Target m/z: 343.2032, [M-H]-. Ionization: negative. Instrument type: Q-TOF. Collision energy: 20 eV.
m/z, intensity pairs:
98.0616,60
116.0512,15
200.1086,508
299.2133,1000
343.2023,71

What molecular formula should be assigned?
C20H28N2O3
Number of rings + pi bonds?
8
Write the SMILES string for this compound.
CC1CCCCN1Cc1ccccc1CNC(=O)C1(C(=O)O)CCC1
